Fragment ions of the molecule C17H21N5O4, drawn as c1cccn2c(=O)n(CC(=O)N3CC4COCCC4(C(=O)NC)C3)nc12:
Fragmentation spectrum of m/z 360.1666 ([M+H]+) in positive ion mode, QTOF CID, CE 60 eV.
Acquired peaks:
#1 (148.0513 99)
#2 (126.0920 22)
#3 (121.0402 16)
#4 (120.0565 9)
#5 (120.0325 19)
#6 (105.0451 10)
#7 (92.0374 14)
#8 (78.0343 100)
Collision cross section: 184.9
